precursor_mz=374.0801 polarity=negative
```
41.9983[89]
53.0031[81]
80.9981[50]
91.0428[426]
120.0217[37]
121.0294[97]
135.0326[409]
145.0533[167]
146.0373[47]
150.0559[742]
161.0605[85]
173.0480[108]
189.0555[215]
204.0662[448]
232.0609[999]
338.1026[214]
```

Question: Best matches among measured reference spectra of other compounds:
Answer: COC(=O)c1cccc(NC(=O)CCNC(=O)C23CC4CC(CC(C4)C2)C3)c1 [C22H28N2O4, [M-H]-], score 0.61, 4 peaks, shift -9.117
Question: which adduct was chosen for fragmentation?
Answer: [M+Cl]-
Question: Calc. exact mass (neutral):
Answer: 339.1107
Question: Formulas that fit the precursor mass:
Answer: C19H17NO5 (+0.1 ppm), C11H21N3O7S (+2.0 ppm), C14H17F4NO4 (+3.9 ppm), C8H20ClF2N5O5 (-4.1 ppm); 35 CHNOPSFCl formulas within 5 ppm
Question: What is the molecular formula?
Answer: C19H17NO5
Question: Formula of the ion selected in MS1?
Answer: C19H17ClNO5-
Question: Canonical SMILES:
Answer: COC(=O)c1ccc(NC(=O)C2CC(=O)OC2c2ccccc2)cc1
Question: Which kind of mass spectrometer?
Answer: Orbitrap ID-X, MSn scans merged into one pseudo-MS2
Question: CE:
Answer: merged NCE 15/20/40/60
